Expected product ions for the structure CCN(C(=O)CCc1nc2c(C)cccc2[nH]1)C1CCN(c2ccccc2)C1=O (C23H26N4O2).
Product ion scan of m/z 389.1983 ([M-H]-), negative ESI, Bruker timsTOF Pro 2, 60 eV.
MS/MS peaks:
245.1306=14 C14H17N2O2-; 240.0759=5; 197.0720=18 C12H9N2O-; 185.0730=19 C11H9N2O-; 169.0785=3 C11H9N2-; 159.0938=2 C10H11N2-; 158.0854=3 C10H10N2-; 157.0774=100 C10H9N2-; 156.0685=9 C10H8N2-; 152.0714=17 C8H10NO2-; 144.0697=15 C9H8N2-; 138.0550=4 C7H8NO2-; 131.0625=35 C8H7N2-; 110.0256=20 C5H4NO2-; 96.0096=7; 92.0509=48 C6H6N-
